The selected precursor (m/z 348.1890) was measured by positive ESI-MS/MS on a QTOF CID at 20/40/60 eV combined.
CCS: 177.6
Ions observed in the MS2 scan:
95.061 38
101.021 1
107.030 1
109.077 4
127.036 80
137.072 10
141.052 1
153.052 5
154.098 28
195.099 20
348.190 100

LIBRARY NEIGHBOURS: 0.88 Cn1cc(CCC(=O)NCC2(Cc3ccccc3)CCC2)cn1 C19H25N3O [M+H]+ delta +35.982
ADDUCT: [M+H]+
FORMULA: C19H23F2N3O
FRAGMENTS: 195.099 C12H13F2+; 154.098 C7H12N3O+; 153.052 C9H7F2+; 137.072 C7H9N2O+; 127.036 C7H5F2+
SMILES: Cn1nccc1CCC(=O)NC1(c2ccc(F)cc2F)CCCCC1
